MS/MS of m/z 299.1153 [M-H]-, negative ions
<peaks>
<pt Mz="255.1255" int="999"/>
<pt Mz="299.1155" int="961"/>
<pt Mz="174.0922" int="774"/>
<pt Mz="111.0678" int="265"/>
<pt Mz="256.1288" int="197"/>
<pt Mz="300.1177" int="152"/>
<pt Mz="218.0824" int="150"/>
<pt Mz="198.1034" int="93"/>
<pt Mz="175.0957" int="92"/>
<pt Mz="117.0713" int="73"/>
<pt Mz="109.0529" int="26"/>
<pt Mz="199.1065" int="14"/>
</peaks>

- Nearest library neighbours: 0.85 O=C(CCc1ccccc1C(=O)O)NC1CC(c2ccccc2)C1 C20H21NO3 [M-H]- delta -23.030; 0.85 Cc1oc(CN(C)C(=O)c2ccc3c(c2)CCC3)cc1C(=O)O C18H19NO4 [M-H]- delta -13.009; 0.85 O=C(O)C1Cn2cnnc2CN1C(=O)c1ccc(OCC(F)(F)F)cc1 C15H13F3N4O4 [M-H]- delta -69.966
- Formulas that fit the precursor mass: C7H18ClFN8O2 (+0.2 ppm), C15H16N4O3 (+1.1 ppm), C9H22Cl2N6O (-2.1 ppm), C10H22F2N4S2 (-9.4 ppm); 35 CHNOPSFCl formulas within 10 ppm
- Give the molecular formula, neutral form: C15H16N4O3
- Functional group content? lactone, amide, benzene ring
- SMILES: CN(Cc1nnc[nH]1)C(=O)C1(C)Cc2ccccc2C(=O)O1
- Which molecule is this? N,3-dimethyl-1-oxo-N-[(4H-1,2,4-triazol-3-yl)methyl]-3,4-dihydro-1H-2-benzopyran-3-carboxamide
- MS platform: Bruker timsTOF Pro 2
- Energy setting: 20 eV
- CCS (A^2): 166.7
